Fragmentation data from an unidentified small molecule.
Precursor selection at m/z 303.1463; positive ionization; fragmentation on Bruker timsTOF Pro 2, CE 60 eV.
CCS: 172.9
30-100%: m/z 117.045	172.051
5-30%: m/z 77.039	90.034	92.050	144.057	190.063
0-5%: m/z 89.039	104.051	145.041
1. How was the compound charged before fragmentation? [M+H]+
2. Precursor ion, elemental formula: C15H19N4O3+
3. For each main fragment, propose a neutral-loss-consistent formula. 172.051 C9H6N3O+, 144.057 C8H6N3+, 92.050 C6H6N+, 90.034 C6H4N+, 77.039 C6H5+
4. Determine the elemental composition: C15H18N4O3
5. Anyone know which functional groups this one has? amide, alcohol, benzene ring
6. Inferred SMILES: O=C(NC1(CO)CCOCC1)c1ncn(-c2ccccc2)n1
7. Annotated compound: N-[4-(hydroxymethyl)oxan-4-yl]-1-phenyl-1H-1,2,4-triazole-3-carboxamide
